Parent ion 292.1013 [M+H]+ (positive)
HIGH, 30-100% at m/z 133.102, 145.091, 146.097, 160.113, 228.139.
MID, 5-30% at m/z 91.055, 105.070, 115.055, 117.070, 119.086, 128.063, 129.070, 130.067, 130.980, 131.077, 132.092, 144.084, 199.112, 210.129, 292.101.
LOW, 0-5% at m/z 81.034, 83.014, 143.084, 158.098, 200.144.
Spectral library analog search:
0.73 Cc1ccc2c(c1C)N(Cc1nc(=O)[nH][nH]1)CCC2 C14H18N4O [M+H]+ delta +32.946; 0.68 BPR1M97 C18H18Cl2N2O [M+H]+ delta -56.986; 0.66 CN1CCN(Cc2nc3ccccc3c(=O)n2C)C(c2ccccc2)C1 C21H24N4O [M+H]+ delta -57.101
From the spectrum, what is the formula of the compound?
C15H17NO3S
Composition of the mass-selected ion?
C15H18NO3S+
List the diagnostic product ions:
91.055 = benzyl/tropylium
Which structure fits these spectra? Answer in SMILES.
Cc1cc(C)c2c(c1)CN(S(=O)(=O)c1ccco1)CC2
Instrument:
Bruker timsTOF Pro 2
Collision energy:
20/40/60 eV combined
Collision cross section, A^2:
163.8
